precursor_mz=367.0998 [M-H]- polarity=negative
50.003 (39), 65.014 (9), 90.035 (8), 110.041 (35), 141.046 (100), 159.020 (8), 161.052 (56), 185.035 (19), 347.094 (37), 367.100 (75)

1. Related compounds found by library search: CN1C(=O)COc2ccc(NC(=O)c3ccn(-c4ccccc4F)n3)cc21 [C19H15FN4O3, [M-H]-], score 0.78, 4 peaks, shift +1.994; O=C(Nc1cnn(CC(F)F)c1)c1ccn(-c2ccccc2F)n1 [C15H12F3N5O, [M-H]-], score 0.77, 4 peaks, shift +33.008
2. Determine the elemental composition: C19H14F2N4O2
3. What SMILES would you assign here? C=CC(=O)Nc1cc(NC(=O)c2cnn(-c3ccccc3F)c2)ccc1F
4. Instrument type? Orbitrap ID-X, MSn scans merged into one pseudo-MS2
5. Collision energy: stepped or merged NCE 20/30/40/60
